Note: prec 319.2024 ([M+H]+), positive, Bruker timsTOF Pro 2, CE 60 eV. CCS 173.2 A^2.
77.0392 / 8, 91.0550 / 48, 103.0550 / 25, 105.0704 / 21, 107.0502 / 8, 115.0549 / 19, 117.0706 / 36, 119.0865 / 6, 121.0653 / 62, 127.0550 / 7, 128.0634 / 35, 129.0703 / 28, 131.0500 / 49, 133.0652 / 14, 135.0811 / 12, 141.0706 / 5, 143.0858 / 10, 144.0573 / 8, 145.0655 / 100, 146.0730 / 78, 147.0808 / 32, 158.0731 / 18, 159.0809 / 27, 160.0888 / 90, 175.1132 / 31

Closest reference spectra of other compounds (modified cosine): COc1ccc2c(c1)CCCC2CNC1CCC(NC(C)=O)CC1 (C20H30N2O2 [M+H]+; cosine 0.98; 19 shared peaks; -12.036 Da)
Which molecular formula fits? C18H26N2O3
Deduced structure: COc1ccc2c(c1)CCCC2CNC(=O)N(C)C1CCOC1
